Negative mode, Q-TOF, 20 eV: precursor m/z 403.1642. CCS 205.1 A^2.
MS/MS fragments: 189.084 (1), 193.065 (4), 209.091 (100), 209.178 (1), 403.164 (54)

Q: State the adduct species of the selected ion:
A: [M-H]-
Q: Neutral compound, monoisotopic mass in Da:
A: 404.1712
Q: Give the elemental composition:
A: C22H23F3N2O2
Q: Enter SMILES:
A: O=C(NCC(F)(F)F)C1CCN(C(=O)Cc2ccc(-c3ccccc3)cc2)CC1
